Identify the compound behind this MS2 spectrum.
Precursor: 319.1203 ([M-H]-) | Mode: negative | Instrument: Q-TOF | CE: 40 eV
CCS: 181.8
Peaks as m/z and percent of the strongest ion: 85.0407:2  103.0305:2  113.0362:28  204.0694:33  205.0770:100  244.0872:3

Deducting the [M-H]- adduct from the precursor gives 319.1203 + 1.0073 = 320.1276 Da.
The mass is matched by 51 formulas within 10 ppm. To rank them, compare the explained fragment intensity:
C18H16N4O2 +0.8 ppm, 100%
C10H20N6O4S +2.8 ppm, 100%
C11H13FN10O +5.6 ppm, 100%
Tied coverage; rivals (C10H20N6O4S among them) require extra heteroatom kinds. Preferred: C18H16N4O2, +0.8 ppm, RDBE 13.
Product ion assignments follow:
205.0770 C14H9N2-, loss of C4H6N2O2
204.0694 C14H8N2-, loss of C4H7N2O2
113.0362 C4H5N2O2-, loss of C14H10N2
Cleavage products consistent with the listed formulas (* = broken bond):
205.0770 *c1cc(-c2cccnc2)nc2ccccc12
204.0694 *c1cc(-c2cccnc2)nc2ccccc12
113.0362 *C(=O)NCC(=O)NC
We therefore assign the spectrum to CNC(=O)CNC(=O)c1cc(-c2cccnc2)nc2ccccc12, a compound of formula C18H16N4O2.
